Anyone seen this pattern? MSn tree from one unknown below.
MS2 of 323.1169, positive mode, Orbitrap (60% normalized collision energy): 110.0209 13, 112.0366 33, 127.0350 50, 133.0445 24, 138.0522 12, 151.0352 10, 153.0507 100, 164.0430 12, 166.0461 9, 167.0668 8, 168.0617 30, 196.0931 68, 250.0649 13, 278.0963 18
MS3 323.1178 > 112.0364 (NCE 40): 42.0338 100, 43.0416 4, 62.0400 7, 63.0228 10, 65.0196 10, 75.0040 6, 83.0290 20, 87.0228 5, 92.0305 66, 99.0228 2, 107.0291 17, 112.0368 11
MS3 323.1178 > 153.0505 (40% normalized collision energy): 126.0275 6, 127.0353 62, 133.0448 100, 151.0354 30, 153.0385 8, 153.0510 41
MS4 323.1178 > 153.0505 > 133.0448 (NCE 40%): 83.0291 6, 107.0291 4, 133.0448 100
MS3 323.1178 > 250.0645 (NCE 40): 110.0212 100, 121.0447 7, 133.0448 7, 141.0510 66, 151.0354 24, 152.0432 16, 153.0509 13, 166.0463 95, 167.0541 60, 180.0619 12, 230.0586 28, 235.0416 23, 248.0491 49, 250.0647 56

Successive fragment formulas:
C14H16F5N2O+ -(C11H11F2NO)-> C3H5F3N+
C14H16F5N2O+ -(C5H9F3N2O)-> C9H7F2+ -(FH)-> C9H6F+
C14H16F5N2O+ -(C3H7NO)-> C11H9F5N+
How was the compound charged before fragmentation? [M+H]+. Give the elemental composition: C14H15F5N2O. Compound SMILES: NC1CCC(c2cccc(F)c2F)CN(CC(F)(F)F)C1=O.
